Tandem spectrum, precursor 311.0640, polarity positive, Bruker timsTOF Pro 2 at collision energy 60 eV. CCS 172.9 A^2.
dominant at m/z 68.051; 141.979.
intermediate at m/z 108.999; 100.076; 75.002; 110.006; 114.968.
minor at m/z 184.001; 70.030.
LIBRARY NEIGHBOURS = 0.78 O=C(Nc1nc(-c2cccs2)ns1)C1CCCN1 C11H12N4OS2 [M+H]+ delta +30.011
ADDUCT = [M+H]+
NEUTRAL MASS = 310.0558
CANDIDATE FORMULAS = C8H17ClF2N2O4S (+0.5 ppm), C17H11FN2OS (-2.9 ppm), C12H14N4O2S2 (+2.9 ppm), C15H16FO2PS (-8.2 ppm); 81 CHNOPSFCl formulas within 10 ppm
FORMULA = C12H14N4O2S2
PRECURSOR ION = C12H15N4O2S2+
FRAGMENTS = 184.001 C6H6N3S2+; 100.076 C5H10NO+; 68.051 C4H6N+
SMILES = s1cccc1-c1nsc(NC(=O)C2CC(OC)CN2)n1
NAME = (2R,4S)-4-methoxy-N-[3-(thiophen-2-yl)-1,2,4-thiadiazol-5-yl]pyrrolidine-2-carboxamide
